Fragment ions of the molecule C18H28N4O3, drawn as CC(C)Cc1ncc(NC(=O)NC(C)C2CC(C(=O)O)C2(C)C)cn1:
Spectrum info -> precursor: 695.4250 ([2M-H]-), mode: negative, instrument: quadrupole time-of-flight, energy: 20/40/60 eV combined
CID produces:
(150.1035, 7) (C8H12N3-)
(170.1190, 46) (C9H16NO2-)
(196.0981, 6) (C10H14NO3-)
(347.2093, 100) (C18H27N4O3-)
